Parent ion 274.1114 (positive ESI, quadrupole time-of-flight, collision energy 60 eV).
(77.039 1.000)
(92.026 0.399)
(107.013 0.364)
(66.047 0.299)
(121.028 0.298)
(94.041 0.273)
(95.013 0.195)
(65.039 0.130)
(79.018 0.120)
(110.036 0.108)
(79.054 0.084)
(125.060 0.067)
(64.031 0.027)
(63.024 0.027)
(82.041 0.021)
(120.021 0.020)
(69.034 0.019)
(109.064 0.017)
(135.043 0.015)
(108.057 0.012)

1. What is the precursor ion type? [M+H]+
2. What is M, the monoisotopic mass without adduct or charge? 273.1035
3. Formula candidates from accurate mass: C12H19NO4S (+2.4 ppm), C9H18ClF2N3O2 (-5.3 ppm), C7H20ClN5O2S (+5.5 ppm), C12H20ClN3S (-9.2 ppm); 22 CHNOPSFCl formulas within 10 ppm
4. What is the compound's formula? C12H19NO4S
5. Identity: N,N-diethyl-3,4-dimethoxybenzene-1-sulfonamide
6. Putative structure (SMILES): CCN(CC)S(=O)(=O)c1ccc(OC)c(OC)c1
